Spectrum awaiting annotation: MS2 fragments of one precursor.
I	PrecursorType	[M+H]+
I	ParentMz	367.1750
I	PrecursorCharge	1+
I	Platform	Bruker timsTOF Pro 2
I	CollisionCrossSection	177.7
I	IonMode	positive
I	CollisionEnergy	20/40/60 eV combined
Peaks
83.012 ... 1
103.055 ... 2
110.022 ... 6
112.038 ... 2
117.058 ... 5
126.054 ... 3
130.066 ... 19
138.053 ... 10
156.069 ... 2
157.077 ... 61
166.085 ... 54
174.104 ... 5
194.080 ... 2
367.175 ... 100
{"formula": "C18H21F3N4O", "smiles": "O=C(NCc1ccccc1-n1cccn1)C1CCCN(CC(F)(F)F)C1"}
